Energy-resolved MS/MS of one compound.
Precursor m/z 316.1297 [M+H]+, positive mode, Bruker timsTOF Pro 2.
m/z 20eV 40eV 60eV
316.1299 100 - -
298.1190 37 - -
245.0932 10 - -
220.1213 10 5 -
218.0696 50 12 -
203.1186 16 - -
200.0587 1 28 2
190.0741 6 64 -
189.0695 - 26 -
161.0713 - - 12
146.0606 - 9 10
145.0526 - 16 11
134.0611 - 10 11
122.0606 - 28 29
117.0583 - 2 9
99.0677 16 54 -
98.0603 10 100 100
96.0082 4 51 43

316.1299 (C16H18N3O4+) is most intense at low collision energy but is overtaken by 98.0603 (C5H8NO+) at high collision energy.
Fragments	298.1190 C16H16N3O3+; 245.0932 C13H13N2O3+; 220.1213 C12H16N2O2+; 203.1186 C12H15N2O+; 200.0587 C11H8N2O2+; 190.0741 C10H10N2O2+; 161.0713 C9H9N2O+; 146.0606 C9H8NO+
Formula	C16H17N3O4
Smiles	Cc1cc(OC2CCN(C)C2=O)ccc1NC(=O)c1cocn1
Name	N-{2-methyl-4-[(1-methyl-2-oxopyrrolidin-3-yl)oxy]phenyl}-1,3-oxazole-4-carboxamide
